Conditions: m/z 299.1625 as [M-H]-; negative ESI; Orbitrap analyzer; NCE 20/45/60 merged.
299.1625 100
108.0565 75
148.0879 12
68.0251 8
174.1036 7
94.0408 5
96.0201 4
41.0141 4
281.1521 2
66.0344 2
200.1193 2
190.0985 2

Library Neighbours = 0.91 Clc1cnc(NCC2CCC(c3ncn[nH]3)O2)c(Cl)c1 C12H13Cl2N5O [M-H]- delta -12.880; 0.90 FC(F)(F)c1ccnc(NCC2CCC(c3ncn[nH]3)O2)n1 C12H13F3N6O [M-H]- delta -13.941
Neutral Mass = 300.1699
Formula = C15H20N6O
Rdbe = 9
Smiles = Cc1cc(NCC2CCC(c3ncn[nH]3)O2)nc(C2CC2)n1
